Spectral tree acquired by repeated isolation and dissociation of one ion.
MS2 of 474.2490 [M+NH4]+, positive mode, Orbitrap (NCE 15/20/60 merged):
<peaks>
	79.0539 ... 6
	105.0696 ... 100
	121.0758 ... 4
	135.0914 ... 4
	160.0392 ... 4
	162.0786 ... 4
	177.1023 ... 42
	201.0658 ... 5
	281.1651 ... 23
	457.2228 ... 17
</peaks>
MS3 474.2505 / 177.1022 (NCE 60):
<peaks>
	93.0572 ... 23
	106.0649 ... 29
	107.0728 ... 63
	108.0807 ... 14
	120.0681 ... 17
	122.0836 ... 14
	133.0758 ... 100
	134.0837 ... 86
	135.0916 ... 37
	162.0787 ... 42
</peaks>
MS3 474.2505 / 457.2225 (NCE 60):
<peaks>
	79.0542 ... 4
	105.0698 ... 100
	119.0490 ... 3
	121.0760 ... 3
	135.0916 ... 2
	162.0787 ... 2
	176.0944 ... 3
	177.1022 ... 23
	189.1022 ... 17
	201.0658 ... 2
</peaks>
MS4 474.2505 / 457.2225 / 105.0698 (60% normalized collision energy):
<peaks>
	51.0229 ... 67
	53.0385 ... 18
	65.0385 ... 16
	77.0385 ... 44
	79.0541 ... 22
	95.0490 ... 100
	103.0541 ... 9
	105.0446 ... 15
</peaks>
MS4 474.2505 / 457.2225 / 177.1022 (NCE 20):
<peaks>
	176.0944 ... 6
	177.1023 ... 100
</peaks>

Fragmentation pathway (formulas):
C27H32N5O3+, minus C17H19N3O2 gives C10H13N2O+
C27H32N5O3+, minus H3N gives C27H29N4O3+, minus C19H20N4O3 gives C8H9+
C27H32N5O3+, minus H3N gives C27H29N4O3+, minus C17H16N2O2 gives C10H13N2O+
What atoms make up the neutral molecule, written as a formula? C27H28N4O3
Structure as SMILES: O=C(NCc1ccc(C)cc1)c1cccc(CNC(=O)Nc2ccc3c(c2)CCC(=O)N3C)c1
